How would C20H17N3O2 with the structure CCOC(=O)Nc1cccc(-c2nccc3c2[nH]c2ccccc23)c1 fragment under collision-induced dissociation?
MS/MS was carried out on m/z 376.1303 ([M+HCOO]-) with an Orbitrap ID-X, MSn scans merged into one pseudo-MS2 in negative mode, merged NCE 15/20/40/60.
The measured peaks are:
m/z 41.998: 184 "CNO-" | 241.077: 230 "C17H9N2-" | 258.103: 102 "C17H12N3-" | 284.083: 1000 "C18H10N3O-" | 330.124: 480 "C20H16N3O2-"
